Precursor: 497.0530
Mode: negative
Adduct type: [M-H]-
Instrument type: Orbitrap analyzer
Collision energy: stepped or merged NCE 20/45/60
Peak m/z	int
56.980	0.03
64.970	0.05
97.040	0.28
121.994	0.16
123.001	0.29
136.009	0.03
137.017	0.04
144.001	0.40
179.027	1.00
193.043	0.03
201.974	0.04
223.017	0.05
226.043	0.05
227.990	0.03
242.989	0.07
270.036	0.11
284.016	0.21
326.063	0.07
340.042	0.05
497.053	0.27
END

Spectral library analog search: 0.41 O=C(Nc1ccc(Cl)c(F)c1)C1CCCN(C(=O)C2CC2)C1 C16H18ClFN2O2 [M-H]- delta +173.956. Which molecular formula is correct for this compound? C20H20ClFN4O4S2. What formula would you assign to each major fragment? 284.016 C12H11ClNO3S-, 193.043 C11H10ClO-, 179.027 C10H8ClO-, 97.040 C4H5N2O-, 64.970 HO2S-. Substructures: amide, sulfonamide, benzene ring, piperidine, thiophene, aryl fluoride, aryl chloride. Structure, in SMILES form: c1cc(NC(=O)C2CCCN(S(=O)(=O)c3cc(-c4noc(CC)n4)cs3)C2)cc(Cl)c1F.
